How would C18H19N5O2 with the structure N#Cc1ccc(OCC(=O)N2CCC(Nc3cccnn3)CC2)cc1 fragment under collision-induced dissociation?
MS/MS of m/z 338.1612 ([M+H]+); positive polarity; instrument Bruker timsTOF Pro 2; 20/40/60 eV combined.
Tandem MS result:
Major (30-100%): 338.162 [C18H20N5O2+] | Moderate (5-30%): 215.119 [C13H15N2O+]; 132.045 [C8H6NO+]; 104.050 [C7H6N+]; 102.034 [C7H4N+]; 97.089 [C6H11N+]; 96.056 [C4H6N3+]; 84.082 [C5H10N+]; 82.066 [C5H8N+] | Minor (0-5%): 243.113 [C14H15N2O2+]; 134.072 [C7H8N3+]; 130.041 [C7H4N3+]
